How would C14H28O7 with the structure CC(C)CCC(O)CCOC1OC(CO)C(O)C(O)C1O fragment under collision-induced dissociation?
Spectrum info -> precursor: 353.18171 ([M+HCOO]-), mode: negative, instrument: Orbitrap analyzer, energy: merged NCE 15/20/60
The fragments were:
44.99781|100 CHO2-
307.17429|12
353.17997|18
